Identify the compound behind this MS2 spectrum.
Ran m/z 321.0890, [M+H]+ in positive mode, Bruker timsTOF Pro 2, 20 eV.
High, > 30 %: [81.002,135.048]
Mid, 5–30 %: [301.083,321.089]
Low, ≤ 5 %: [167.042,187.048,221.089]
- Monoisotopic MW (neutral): 320.0806
- Which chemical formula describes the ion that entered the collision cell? C13H16F3N2O2S+
- Top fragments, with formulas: 301.083 C13H15F2N2O2S+; 135.048 C5H11O2S+; 81.002 CH5O2S+
- The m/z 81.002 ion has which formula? CH5O2S+
- What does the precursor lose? FH (hydrogen fluoride) to 301.083
- Which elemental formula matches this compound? C13H15F3N2O2S
- Calculate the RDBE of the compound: 6
- Which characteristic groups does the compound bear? aniline nitrogen, nitrile, benzene ring, trifluoromethyl
- Enter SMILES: CC(CCS(C)(=O)=O)Nc1ccc(C(F)(F)F)c(C#N)c1
